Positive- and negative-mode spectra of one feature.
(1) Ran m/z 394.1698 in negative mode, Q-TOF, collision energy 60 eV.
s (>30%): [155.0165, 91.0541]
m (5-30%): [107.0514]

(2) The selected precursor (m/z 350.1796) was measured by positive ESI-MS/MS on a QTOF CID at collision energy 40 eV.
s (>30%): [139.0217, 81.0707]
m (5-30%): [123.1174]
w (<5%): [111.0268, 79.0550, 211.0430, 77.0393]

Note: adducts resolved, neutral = 349.1716 from 394.1698 as [M+HCOO]-, 349.1723 from 350.1796 as [M+H]+.
{"formula": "C19H27NO3S", "fragments": "from the [M+HCOO]- precursor, 155.0165 C7H7O2S-, 107.0514 C7H7O-, 91.0541 C7H7-", "smiles": "Cc1ccc(S(=O)(=O)CCC(=O)NC(C)C2CC3CCC2C3)cc1"}
